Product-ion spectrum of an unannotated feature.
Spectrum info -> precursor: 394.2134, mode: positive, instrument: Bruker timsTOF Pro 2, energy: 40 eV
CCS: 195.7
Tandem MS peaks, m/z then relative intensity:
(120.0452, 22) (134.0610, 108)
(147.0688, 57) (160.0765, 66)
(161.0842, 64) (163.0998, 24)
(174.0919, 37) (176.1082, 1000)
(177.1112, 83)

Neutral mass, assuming [M+H]+: 394.2134 - 1.0073 = 393.2061 Da.
Mass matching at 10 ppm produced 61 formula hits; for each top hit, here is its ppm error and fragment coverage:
C20H28FN3O4 -0.7 ppm, 100%
C23H27N3O3 +2.2 ppm, 100%
C13H25F2N9O3 +3.3 ppm, 95%
C17H28N7O2P +4.9 ppm, 100%
Tied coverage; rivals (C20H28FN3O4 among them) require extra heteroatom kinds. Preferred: C23H27N3O3, +2.2 ppm, RDBE 12.
What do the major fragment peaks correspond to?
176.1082 C11H14NO+, loss of C12H14N2O2
161.0842 C10H11NO+, loss of C13H17N2O2
160.0765 C10H10NO+, loss of C13H18N2O2
147.0688 C9H9NO+, loss of C14H19N2O2
134.0610 C8H8NO+, loss of C15H20N2O2
Annotated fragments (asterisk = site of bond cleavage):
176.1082 *CN1CC(CC)Oc2ccccc21
160.0765 *c1cccc(C(=O)NC2CC2)c1
On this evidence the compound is N-cyclopropyl-3-{[2-(2-ethyl-3,4-dihydro-2H-1,4-benzoxazin-4-yl)acetamido]methyl}benzamide (C23H27N3O3), SMILES CCC1CN(CC(=O)NCc2cccc(C(=O)NC3CC3)c2)c2ccccc2O1.
